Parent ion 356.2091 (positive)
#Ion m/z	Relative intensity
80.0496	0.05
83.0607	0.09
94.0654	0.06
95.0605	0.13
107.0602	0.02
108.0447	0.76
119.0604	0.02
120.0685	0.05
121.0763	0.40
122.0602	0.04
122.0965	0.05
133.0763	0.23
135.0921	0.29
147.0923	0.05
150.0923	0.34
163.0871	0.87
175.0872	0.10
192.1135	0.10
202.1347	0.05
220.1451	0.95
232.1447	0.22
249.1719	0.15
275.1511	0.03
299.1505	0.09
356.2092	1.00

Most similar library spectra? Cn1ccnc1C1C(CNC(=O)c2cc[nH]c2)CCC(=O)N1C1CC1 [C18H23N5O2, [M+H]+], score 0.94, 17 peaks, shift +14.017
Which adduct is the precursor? [M+H]+
Formulas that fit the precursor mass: C19H25N5O2 (+2.8 ppm), C11H29N7O4S (+4.6 ppm), C15H31ClFN3O3 (-5.6 ppm); 33 CHNOPSFCl formulas within 10 ppm
Which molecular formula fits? C19H25N5O2
What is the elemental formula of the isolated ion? C19H26N5O2+
Interpreted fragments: 220.1451 C12H18N3O+; 163.0871 C9H11N2O+; 150.0923 C9H12NO+; 121.0763 C7H9N2+; 108.0447 C6H6NO+
Canonical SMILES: Cc1[nH]ccc1C(=O)NCC1CCC(=O)N(C2CC2)C1c1nccn1C
Instrument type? Bruker timsTOF Pro 2
Collision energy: stepped 20/40/60 eV
Collision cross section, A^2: 184.5
